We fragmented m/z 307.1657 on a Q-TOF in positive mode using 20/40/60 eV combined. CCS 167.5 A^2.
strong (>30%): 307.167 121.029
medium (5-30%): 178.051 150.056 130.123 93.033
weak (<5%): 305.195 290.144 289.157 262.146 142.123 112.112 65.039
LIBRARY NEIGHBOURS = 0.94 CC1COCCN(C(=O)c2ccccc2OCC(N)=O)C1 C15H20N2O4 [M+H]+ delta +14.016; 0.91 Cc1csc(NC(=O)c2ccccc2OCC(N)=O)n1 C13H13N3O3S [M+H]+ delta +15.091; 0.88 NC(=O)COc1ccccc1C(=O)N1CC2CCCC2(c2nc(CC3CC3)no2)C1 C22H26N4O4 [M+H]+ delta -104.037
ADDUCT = [M+H]+
FORMULA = C16H22N2O4
FRAGMENTS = 178.051 C9H8NO3+; 130.123 C7H16NO+; 121.029 C7H5O2+
GROUPS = amide, alcohol, benzene ring
SMILES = NC(=O)COc1ccccc1C(=O)N1CCCCC(CO)C1
